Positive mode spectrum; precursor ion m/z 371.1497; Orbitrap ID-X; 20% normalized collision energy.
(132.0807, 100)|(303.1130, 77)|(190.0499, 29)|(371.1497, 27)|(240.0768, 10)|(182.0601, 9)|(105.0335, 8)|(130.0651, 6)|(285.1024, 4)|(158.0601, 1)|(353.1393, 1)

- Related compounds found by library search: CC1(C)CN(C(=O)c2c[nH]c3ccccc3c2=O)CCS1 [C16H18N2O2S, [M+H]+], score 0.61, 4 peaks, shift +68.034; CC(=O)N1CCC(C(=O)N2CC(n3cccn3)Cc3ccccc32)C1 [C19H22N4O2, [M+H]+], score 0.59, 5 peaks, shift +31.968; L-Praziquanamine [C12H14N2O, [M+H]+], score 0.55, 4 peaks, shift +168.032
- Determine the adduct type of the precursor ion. [M+H]+
- Composition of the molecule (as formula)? C22H18N4O2
- Assign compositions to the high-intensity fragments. 303.1130 C19H15N2O2+; 285.1024 C19H13N2O+; 132.0807 C9H10N+; 130.0651 C9H8N+
- Assigned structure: O=C(c1coc(-c2ccccc2)n1)N1CC(n2cccn2)Cc2ccccc21
